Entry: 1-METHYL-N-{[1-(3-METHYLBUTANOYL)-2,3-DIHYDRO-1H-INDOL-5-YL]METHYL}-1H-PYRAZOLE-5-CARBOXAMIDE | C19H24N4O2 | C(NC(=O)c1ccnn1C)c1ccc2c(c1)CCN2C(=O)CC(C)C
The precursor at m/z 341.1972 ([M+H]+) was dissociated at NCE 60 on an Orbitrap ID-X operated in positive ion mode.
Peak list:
57.070, 5 C4H9+; 109.039, 6 C5H5N2O+; 120.081, 10 C8H10N+; 132.080, 100 C9H10N+; 146.071, 4
